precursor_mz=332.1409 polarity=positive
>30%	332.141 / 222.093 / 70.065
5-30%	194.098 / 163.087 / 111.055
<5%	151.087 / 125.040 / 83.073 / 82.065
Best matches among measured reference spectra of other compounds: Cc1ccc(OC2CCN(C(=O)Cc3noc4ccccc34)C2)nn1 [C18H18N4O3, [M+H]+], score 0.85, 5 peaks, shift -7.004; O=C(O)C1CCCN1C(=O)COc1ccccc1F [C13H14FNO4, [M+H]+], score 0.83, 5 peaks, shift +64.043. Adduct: [M+H]+. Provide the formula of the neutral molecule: C17H18FN3O3. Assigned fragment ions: 222.093 C12H13FNO2+, 194.098 C11H13FNO+, 163.087 C9H11N2O+, 111.055 C5H7N2O+, 70.065 C4H8N+. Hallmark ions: 70.065 = pyrrolinium (proline/pyrrolidine immonium). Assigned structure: Cc1ccc(OC2CCN(C(=O)COc3ccccc3F)C2)nn1. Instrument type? Orbitrap ID-X. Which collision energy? NCE 15%.
